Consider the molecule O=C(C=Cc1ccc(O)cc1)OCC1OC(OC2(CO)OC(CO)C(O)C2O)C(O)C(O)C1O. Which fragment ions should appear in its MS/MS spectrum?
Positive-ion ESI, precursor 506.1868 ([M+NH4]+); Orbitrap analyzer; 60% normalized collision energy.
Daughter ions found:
69.0332=2 C4H5O+;
85.0281=3 C4H5O2+;
91.0540=4 C7H7+;
119.0489=19 C8H7O+;
147.0438=100 C9H7O2+
